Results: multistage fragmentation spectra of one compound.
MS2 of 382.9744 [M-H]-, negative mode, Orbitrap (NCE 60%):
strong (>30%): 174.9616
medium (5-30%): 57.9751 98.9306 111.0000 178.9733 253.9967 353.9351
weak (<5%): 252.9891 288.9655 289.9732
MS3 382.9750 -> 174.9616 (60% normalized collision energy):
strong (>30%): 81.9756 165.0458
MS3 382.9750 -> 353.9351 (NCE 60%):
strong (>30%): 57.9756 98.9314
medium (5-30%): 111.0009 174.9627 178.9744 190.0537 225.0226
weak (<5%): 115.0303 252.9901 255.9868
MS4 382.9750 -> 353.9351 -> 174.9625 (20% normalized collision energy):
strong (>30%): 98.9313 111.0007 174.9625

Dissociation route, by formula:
C15H12ClN2O2S3- -(C9H8N2S2)-> C6H4ClO2S-
C15H12ClN2O2S3- -(C2H5)-> C13H7ClN2O2S3- -(C7H3N2S2)-> C6H4ClO2S-
Question: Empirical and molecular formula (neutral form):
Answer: C15H13ClN2O2S3
Question: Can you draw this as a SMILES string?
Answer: CCSc1nc2ccc(NS(=O)(=O)c3ccccc3Cl)cc2s1
Question: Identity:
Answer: 2-CHLORO-N-[2-(ETHYLSULFANYL)-1,3-BENZOTHIAZOL-6-YL]BENZENE-1-SULFONAMIDE
